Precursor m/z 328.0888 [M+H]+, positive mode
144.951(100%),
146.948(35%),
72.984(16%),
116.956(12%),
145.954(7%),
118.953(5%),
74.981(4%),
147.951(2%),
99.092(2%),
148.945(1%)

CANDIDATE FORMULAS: C11H19ClFN3O3S (-1.4 ppm), C14H18ClN3O2S (+2.1 ppm), C16H19Cl2NO2 (+6.8 ppm), C10H22N3O3PS2 (-7.6 ppm), C9H16ClF2N7S (-8.9 ppm); 72 CHNOPSFCl formulas within 10 ppm
FORMULA: C14H18ClN3O2S
FRAGMENTS: 144.951 C5H2ClOS+, 116.956 C4H2ClS+
GROUPS: amide, tertiary amine, piperazine, thiophene, aryl chloride
SMILES: O=C(CN1CCN(C(=O)c2ccc(Cl)s2)CC1)NC1CC1
INSTRUMENT: Bruker timsTOF Pro 2
COLLISION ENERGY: 60 eV
CCS: 182.3
